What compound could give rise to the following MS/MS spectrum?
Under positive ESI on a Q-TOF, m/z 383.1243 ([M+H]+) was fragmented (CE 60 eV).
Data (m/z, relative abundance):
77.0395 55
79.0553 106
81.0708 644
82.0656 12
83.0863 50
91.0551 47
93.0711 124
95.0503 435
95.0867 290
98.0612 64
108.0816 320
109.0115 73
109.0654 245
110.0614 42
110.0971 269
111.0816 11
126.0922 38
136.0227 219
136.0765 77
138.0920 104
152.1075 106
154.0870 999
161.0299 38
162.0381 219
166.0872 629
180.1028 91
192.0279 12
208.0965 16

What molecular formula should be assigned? C18H20F2N2O3S
Elucidated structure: O=C(CCN1C(=O)C2CCCCC2C1=O)Nc1ccccc1SC(F)F
